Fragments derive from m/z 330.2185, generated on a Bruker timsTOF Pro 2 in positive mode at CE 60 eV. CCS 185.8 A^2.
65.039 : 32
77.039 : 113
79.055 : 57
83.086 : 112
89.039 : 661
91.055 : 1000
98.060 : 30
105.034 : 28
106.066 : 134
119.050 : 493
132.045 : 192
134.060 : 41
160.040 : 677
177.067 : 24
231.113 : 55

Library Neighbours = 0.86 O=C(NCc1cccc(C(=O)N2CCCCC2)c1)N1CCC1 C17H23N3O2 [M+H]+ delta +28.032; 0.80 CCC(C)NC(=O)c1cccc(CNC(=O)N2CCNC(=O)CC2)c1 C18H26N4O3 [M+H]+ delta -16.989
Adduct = [M+H]+
Formula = C19H27N3O2
Fragments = 160.040 C9H6NO2+, 91.055 C7H7+, 89.039 C7H5+
Diagnostic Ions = 91.055 = benzyl/tropylium, 77.039 = phenyl
Smiles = O=C(NCc1cccc(C(=O)N2CCCC2)c1)NC1CCCCC1
Name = 1-cyclohexyl-3-{[3-(pyrrolidine-1-carbonyl)phenyl]methyl}urea
